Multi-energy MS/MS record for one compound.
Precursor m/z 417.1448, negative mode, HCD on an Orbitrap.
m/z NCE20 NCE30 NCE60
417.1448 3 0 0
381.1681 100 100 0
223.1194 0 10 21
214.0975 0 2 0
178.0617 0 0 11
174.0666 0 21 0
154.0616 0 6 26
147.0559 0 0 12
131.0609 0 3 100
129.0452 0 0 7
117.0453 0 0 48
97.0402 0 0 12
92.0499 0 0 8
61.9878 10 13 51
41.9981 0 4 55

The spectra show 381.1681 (C19H21N6O3-) as the strongest signal at low energy, with 131.0609 (C8H7N2-) taking its place at high energy.
How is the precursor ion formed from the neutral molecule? [M+Cl]-
Deduce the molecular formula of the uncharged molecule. C19H22N6O3
In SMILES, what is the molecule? Cn1c(N2CCC(NC(=O)Cn3cnc4ccccc43)C2)cc(=O)n(C)c1=O
